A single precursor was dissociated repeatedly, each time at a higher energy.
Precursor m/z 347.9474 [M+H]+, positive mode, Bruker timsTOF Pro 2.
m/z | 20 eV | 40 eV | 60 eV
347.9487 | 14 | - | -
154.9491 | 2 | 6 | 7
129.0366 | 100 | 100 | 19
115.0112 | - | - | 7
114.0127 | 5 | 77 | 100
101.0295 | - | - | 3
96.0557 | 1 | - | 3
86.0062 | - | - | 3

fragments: 114.0127 C3H4N3S+
formula: C10H10BrN3O2S2
smiles: CSc1c[nH]nc1NS(=O)(=O)c1ccc(Br)cc1
name: 4-bromo-N-[4-(methylsulfanyl)-1H-pyrazol-3-yl]benzene-1-sulfonamide
